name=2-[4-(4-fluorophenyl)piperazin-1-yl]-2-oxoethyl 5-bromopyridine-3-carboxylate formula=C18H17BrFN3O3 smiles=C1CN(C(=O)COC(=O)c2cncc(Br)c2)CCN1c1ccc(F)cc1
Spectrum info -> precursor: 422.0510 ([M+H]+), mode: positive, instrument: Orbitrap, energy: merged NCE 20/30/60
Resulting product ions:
135.0438	29
138.0709	44
150.0710	24
155.9438	397
173.9546	429
179.0977	38
181.1134	234
183.9390	999
185.9548	103
241.9447	80
379.0090	27
422.0512	447
